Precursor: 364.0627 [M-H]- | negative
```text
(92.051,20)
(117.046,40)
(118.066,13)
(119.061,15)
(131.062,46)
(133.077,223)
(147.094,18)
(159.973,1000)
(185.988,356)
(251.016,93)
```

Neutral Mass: 365.0698
Candidate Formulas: C17H17Cl2N3O2 (+0.5 ppm), C11H11F4N7OS (+4.9 ppm), C18H17F2NOS2 (-5.4 ppm), C13H17FNO8P (+6.6 ppm), C9H11F3N9O2P (-7.0 ppm); 130 CHNOPSFCl formulas within 10 ppm
Formula: C17H17Cl2N3O2
Fragments: 185.988 C8H6Cl2N-, 159.973 C6H4Cl2N-, 133.077 C8H9N2-
Smiles: O=C(O)c1cccnc1CN1CCN(c2ccc(Cl)c(Cl)c2)CC1
Instrument: Bruker timsTOF Pro 2
Collision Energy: 40 eV
Ccs: 199.4
